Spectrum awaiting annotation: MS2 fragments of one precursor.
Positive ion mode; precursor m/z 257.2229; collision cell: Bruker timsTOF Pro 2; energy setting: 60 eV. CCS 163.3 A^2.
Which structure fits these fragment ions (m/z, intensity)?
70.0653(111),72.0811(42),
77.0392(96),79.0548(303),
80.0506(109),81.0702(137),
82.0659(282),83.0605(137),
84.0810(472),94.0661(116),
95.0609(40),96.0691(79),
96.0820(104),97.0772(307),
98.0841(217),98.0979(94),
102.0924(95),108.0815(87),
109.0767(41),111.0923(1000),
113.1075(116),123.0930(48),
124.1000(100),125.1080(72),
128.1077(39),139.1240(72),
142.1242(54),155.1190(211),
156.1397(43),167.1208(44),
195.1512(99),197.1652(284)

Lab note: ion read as [M+H]+, so M = 257.2229 - 1.0073 = 256.2156 Da.
Unambiguously C14H28N2O2: the only formula within 10 ppm (+2.1 ppm, RDBE 2).
Formulas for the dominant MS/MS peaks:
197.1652 C11H21N2O+, loss of C3H8O
111.0923 C6H11N2+, loss of C8H18O2
98.0841 C5H10N2+, loss of C9H19O2
97.0772 C5H9N2+, loss of C9H20O2
84.0810 C5H10N+, loss of C9H19NO2
82.0659 C5H8N+, loss of C9H21NO2
79.0548 C6H7+, loss of C8H22N2O2
Spectrum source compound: CC1CN(CC2CCCCO2)CCN1CC(C)O, C14H28N2O2.
